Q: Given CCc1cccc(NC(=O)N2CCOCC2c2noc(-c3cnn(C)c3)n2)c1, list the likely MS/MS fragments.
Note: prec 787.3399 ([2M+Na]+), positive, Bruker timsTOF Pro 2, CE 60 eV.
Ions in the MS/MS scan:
86.060 33 C4H8NO+
173.043 34 C6H6N4NaO+
173.048 5 C8H5N4O+
405.165 100 C19H22N6NaO3+
CCS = 272.4
